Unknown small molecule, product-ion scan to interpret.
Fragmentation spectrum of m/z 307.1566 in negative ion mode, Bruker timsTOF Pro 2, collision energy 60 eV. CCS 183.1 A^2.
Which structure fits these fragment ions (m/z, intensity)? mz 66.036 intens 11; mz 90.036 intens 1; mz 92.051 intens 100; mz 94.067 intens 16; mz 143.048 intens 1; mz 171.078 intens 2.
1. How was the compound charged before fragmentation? [M-H]-
2. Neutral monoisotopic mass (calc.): 308.1637
3. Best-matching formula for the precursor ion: C18H19N4O-
4. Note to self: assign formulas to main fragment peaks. 94.067 C6H8N-; 92.051 C6H6N-; 66.036 C4H4N-
5. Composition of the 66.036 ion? C4H4N-
6. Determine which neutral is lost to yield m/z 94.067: C12H11N3O
7. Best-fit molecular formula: C18H20N4O
8. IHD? 11
9. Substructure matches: amide; nitrile; benzene ring; pyrazole
10. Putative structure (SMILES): N(C(=O)C1(C#N)CCCC1)c1cc(-c2ccccc2C)nn1C
